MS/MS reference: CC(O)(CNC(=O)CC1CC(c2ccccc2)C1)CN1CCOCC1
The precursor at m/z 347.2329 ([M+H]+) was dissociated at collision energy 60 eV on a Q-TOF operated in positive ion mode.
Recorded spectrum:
MAJOR:
91.054 [C7H7+] 100.076 [C5H10NO+] 112.112 [C7H14N+] 140.107 [C8H14NO+]
MODERATE:
70.065 [C4H8N+] 82.065 [C5H8N+] 96.081 [C6H10N+] 108.081 [C7H10N+] 110.097 [C7H12N+] 128.062 [C10H8+] 129.070 [C10H9+] 138.092 [C8H12NO+]
CCS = 179.3
